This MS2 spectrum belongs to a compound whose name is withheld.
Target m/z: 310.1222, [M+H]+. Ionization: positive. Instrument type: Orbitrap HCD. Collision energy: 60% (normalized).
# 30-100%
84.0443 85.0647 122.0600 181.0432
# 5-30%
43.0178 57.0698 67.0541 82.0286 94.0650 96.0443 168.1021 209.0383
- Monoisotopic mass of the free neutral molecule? 309.1147
- Formula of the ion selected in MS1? C14H20N3O3S+
- Exercise: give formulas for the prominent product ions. 181.0432 C8H9N2OS+, 168.1021 C9H14NO2+, 122.0600 C7H8NO+, 85.0647 C5H9O+, 84.0443 C4H6NO+, 67.0541 C5H7+, 57.0698 C4H9+, 43.0178 C2H3O+
- m/z 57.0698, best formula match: C4H9+
- Mass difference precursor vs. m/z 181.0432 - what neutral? C6H11NO2
- Which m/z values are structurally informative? 57.0698 = butyl cation
- Which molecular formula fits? C14H19N3O3S
- Unsaturation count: 7
- Groups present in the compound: amide, thioether, pyrimidine
- Output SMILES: Cc1cnc2n(c1=O)C(CC(=O)NCC1CCCO1)CS2
